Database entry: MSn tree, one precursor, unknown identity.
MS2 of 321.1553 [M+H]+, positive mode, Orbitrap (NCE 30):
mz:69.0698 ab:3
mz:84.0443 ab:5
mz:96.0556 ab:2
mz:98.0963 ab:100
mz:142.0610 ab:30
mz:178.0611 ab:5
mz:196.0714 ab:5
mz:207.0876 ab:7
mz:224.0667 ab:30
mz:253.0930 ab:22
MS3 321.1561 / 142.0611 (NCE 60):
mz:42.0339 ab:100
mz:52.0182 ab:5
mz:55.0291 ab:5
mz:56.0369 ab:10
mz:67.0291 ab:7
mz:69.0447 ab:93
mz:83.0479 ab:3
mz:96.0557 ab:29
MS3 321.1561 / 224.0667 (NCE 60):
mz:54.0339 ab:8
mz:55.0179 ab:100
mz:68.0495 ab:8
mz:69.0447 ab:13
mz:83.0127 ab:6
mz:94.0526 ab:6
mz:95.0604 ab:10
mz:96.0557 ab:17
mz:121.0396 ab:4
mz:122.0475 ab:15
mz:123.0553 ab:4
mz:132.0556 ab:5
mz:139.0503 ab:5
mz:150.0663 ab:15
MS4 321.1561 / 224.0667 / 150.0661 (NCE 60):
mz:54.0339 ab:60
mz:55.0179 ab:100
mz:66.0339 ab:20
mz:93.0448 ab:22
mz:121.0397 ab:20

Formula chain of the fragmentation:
C15H21N4O4+, minus C10H13NO2 gives C5H8N3O2+
C15H21N4O4+, minus C6H11N gives C9H10N3O4+, minus C2H2O3 gives C7H8N3O+
Elemental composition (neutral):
C15H20N4O4
SMILES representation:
O=C(O)Cn1cc(NC(=O)C2CC(=O)N(C3CCCC3)C2)cn1
